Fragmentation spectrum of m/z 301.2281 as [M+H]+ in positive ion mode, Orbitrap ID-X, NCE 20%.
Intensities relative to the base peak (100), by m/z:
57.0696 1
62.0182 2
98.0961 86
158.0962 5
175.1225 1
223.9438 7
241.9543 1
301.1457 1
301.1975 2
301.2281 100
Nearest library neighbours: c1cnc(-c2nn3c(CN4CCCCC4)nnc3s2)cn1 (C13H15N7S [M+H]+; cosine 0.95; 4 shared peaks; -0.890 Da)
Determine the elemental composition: C19H28N2O
Key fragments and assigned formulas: 158.0962 C11H12N+; 98.0961 C6H12N+
Annotation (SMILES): O=C(CCN1CCCCC1)Nc1ccc(C2CCCC2)cc1
Compound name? N-(4-cyclopentylphenyl)-3-(1-piperidinyl)propanamide
